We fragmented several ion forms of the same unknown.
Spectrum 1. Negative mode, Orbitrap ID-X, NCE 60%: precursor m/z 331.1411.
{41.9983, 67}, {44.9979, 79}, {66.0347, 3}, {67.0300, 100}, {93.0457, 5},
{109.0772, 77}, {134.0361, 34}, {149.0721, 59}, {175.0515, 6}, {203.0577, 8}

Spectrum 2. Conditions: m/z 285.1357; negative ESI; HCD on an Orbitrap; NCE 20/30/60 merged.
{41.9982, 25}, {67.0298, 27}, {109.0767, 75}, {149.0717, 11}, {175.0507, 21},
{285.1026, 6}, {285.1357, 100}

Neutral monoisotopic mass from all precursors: 286.1429 from 331.1411 as [M+HCOO]-; 286.1430 from 285.1357 as [M-H]-.
Identify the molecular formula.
C15H18N4O2
Fragmentation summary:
from the [M+HCOO]- precursor, 149.0721 C8H9N2O-; 134.0361 C6H4N3O-; 109.0772 C6H9N2-; 67.0300 C3H3N2-; 41.9983 CNO-
Structure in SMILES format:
c1cc(C(N)=O)cc(NC(=O)c2cnn(C(C)C)c2)c1C
